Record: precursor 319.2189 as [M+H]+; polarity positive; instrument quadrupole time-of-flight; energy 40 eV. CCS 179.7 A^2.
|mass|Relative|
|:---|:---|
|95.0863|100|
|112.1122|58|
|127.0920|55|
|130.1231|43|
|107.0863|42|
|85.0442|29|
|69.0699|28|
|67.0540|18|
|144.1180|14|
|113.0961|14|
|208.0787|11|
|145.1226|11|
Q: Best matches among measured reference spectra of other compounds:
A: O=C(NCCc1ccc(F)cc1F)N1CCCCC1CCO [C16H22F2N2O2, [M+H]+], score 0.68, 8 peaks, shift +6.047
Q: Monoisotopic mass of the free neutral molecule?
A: 318.2119
Q: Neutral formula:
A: C16H28F2N2O2
Q: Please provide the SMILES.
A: CC1CC(CNC(=O)NC(C)C2CCC(F)(F)CC2)C(C)O1
Q: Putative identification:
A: 1-[1-(4,4-difluorocyclohexyl)ethyl]-3-[(2,5-dimethyloxolan-3-yl)methyl]urea
